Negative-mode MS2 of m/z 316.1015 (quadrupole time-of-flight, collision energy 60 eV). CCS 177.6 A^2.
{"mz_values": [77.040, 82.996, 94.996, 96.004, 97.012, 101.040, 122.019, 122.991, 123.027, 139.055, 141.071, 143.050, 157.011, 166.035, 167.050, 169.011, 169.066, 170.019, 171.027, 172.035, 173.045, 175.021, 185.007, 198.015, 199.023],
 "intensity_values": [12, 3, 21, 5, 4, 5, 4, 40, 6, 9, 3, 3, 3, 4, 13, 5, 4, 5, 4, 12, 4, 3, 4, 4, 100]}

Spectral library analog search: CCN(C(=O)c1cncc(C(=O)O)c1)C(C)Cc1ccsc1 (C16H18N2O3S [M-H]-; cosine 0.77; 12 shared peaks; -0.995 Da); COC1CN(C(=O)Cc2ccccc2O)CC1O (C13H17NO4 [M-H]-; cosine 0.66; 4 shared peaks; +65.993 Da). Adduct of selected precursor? [M-H]-. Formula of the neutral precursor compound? C17H19NO3S. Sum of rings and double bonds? 9. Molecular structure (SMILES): CCN(C(=O)c1cccc(C(=O)O)c1)C(C)Cc1ccsc1.
